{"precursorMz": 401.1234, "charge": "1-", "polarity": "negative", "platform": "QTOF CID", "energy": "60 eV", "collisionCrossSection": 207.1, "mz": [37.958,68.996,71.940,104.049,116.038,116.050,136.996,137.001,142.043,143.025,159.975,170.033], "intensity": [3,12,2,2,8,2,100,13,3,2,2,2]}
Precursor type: [M-H]-. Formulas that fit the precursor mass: C20H17F3N4O2 (+0.8 ppm), C25H22O3S (+4.3 ppm), C23H14N8 (-8.6 ppm); 168 CHNOPSFCl formulas within 10 ppm. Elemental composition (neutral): C20H17F3N4O2. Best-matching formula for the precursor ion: C20H16F3N4O2-. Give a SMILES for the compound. O=C(NCC1(c2ccccn2)CCC1)c1cccc(-c2noc(C(F)(F)F)n2)c1. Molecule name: N-{[1-(pyridin-2-yl)cyclobutyl]methyl}-3-[5-(trifluoromethyl)-1,2,4-oxadiazol-3-yl]benzamide.
